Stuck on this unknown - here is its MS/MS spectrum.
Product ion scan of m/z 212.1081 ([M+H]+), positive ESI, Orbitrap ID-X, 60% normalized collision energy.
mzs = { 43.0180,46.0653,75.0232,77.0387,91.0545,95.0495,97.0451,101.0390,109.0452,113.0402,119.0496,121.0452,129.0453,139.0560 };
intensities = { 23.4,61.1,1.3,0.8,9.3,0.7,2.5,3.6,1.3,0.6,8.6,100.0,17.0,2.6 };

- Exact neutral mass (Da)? 211.1009
- Parent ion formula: C11H15FNO2+
- Fragmentation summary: 121.0452 C8H6F+, 119.0496 C8H7O+, 101.0390 C8H5+, 46.0653 C2H8N+, 43.0180 C2H3O+
- Fragment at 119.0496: C8H7O+
- Seeing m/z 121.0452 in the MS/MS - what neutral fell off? C3H9NO2
- What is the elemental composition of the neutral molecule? C11H14FNO2
- Anyone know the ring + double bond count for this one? 5
- Which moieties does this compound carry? carboxylic acid, tertiary amine, benzene ring, aryl fluoride
- Give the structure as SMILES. CN(C)C(C)(C(=O)O)c1ccc(F)cc1
